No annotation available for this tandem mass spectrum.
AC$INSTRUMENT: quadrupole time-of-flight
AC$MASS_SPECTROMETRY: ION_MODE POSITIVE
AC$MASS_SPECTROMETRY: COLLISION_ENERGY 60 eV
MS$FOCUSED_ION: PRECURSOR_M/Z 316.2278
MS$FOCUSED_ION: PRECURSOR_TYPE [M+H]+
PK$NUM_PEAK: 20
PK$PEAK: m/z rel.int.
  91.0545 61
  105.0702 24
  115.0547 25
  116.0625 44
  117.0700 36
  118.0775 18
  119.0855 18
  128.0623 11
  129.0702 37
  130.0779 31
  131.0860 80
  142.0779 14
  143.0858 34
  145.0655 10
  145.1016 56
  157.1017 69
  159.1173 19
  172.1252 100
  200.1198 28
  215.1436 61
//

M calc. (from [M+H]+): 316.2278 - 1.0073 = 315.2205 Da
The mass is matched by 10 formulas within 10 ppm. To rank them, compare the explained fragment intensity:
C20H29NO2 +2.2 ppm, 100%
C13H26FN7O +7.1 ppm, 53%
C15H27F2N5 -9.3 ppm, 41%
C10H27F2N7O2 +3.5 ppm, 21%
Taking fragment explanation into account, C20H29NO2 ranks highest (+2.2 ppm; RDBE 7).
Here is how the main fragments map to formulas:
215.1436 C15H19O+, loss of C5H11NO
172.1252 C13H16+, loss of C7H14NO2
157.1017 C12H13+, loss of C8H17NO2
145.1016 C11H13+, loss of C9H17NO2
131.0860 C10H11+, loss of C10H19NO2
129.0702 C10H9+, loss of C10H21NO2
116.0625 C9H8+, loss of C11H22NO2
Annotation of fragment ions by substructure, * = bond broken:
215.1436 *C(=O)c1ccc2c(c1)C(C)(C)CCC2(C)C
It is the C20H29NO2 compound drawn as CC1(C)CCC(C)(C)c2cc(C(=O)N3CCCC(O)C3)ccc21.
